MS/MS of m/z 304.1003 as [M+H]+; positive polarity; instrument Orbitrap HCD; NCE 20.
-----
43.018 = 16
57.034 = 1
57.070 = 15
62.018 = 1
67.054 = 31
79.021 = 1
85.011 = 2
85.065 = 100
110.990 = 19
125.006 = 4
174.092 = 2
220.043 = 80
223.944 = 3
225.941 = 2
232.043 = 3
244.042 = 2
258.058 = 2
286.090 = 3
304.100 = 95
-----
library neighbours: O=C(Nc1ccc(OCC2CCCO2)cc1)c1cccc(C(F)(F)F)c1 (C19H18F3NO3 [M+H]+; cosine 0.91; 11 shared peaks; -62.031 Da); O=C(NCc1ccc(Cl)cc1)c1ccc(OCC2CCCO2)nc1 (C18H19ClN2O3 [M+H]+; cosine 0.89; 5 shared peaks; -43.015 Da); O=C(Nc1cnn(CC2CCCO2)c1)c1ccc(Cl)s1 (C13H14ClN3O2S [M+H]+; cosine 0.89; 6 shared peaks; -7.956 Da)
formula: C16H17NO3S
diagnostic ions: 57.070 = butyl cation
groups: amide; benzene ring; thiophene
smiles: O=C(Nc1ccc(OCC2CCCO2)cc1)c1cccs1
